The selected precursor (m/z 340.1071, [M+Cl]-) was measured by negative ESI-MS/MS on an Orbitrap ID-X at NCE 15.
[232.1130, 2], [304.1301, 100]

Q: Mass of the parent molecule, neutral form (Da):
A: 305.1376
Q: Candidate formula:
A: C15H19N3O4
Q: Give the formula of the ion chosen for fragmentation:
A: C15H19ClN3O4-
Q: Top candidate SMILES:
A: COc1cc(C(=O)Nc2cc(C)nn2C)cc(OC)c1OC
